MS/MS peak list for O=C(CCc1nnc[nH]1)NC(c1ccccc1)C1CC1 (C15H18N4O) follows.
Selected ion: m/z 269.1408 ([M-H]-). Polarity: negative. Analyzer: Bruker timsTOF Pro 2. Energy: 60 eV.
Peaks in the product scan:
81.0334=54|94.0416=100|95.0252=8|96.0570=5|119.0358=12|122.0354=5
Collision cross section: 165.6
